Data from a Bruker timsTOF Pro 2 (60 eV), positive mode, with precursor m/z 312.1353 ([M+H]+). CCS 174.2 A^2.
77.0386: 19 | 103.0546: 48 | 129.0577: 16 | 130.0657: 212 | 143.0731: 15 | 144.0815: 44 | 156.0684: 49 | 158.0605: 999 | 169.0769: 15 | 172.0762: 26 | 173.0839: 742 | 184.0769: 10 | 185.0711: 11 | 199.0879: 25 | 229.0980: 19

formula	C17H17N3O3
fragments	173.0839 C11H11NO+; 158.0605 C10H8NO+; 130.0657 C9H8N+
smiles	n1c(C)cc(C(=O)NCc2cc(C)on2)c2cc(OC)ccc12
